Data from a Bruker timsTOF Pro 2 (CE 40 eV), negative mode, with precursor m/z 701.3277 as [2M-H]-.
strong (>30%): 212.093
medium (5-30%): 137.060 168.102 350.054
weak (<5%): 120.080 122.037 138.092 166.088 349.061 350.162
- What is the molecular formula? C18H25NO6
- Key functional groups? carboxylic acid, amide, methoxy, benzene ring
- Structural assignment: COc1cc(C)ccc1OCCC(=O)N(CC(=O)O)C1CCOCC1
